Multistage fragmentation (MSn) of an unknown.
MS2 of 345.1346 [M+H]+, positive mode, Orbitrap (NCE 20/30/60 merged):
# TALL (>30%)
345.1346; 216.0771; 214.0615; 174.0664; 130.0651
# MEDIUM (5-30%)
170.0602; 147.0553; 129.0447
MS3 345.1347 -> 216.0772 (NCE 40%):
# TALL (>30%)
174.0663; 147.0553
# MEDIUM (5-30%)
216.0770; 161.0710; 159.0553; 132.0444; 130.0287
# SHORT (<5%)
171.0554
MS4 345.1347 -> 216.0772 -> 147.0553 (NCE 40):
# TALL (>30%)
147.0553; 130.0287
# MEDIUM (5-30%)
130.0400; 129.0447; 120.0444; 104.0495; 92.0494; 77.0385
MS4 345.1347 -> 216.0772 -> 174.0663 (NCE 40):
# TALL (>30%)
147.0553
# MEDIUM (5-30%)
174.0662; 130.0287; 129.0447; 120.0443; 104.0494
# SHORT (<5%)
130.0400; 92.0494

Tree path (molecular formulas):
C20H17N4O2+ -(C9H7N)-> C11H10N3O2+ -(C3H3NO)-> C8H7N2O+
C20H17N4O2+ -(C9H7N)-> C11H10N3O2+ -(C2H2O)-> C9H8N3O+
Formula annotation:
C20H16N4O2
Which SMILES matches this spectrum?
c1(CC2C(=O)NCc3nc4ccccc4c(=O)n32)c[nH]c2ccccc12
Molecule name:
Glyantrypine
Organisms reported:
Aspergillus clavatus
